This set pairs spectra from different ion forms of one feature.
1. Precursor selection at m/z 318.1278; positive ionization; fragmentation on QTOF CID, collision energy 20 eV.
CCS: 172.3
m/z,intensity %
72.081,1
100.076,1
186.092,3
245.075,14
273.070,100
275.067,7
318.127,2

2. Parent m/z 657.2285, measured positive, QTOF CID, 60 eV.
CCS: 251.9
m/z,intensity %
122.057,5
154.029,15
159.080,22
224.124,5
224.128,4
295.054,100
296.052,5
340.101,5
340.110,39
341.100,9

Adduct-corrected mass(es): 317.1205 from 318.1278 as [M+H]+, 317.1196 from 657.2285 as [2M+Na]+.
Question: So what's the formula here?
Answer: C16H19N3O2S
Question: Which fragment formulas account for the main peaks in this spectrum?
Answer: from the [2M+Na]+ precursor, 154.029 C5H9NNaOS+; 122.057 C5H9NNaO+
Question: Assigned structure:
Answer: Cc1c(-c2ccccc2)[nH]c(SC(C)C(=O)N(C)C)nc1=O
